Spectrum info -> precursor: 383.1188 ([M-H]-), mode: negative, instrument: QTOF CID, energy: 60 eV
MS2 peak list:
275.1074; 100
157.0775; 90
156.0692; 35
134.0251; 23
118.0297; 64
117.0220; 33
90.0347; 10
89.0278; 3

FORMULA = C19H20N4O3S
SMILES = Cc1nc2ccc(C(=O)Nc3ccc(S(=O)(=O)N(C)C)cc3)cc2nc1C
